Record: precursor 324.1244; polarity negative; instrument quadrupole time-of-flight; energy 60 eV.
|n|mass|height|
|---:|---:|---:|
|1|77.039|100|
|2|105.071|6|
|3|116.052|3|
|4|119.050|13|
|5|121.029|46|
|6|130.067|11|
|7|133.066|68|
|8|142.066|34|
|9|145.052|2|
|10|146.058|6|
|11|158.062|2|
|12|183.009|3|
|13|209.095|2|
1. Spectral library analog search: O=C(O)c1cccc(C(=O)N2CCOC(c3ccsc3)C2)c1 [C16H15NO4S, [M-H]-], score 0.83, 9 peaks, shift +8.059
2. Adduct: [M-H]-
3. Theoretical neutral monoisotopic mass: 325.1314
4. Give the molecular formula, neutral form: C19H19NO4
5. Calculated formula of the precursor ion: C19H18NO4-
6. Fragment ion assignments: 133.066 C9H9O-, 121.029 C7H5O2-, 77.039 C6H5-
7. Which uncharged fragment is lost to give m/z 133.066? C10H9NO3
8. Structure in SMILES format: CC1(c2ccccc2)CN(C(=O)c2cccc(C(=O)O)c2)CCO1
